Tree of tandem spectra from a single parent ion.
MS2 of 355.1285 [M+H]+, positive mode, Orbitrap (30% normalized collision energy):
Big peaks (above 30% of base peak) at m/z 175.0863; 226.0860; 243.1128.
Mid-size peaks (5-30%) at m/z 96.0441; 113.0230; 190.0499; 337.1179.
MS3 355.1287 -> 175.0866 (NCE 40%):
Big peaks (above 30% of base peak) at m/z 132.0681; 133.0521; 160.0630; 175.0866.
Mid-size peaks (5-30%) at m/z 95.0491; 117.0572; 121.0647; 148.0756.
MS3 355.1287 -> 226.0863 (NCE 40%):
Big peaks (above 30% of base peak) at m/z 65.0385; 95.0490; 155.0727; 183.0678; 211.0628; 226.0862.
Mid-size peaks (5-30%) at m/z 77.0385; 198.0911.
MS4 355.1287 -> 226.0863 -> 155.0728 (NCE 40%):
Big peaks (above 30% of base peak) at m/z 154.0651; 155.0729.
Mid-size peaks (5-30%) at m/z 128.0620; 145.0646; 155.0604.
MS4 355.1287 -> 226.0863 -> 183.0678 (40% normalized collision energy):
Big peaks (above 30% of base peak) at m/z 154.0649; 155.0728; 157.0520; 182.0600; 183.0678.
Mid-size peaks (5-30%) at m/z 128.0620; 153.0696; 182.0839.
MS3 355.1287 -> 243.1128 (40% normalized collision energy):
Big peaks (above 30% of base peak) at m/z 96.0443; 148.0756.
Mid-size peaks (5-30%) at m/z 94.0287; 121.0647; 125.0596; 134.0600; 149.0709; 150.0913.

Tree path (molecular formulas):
C19H19N2O5+ -(C9H8O4)-> C10H11N2O+
C19H19N2O5+ -(C5H7NO3)-> C14H12NO2+ -(C2H3O)-> C12H9NO+
C19H19N2O5+ -(C5H4O3)-> C14H15N2O2+
Predicted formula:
C19H18N2O5
Molecular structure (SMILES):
COc1ccc(C2=NN(C(=O)C3CC3C(=O)O)C(c3ccco3)C2)cc1
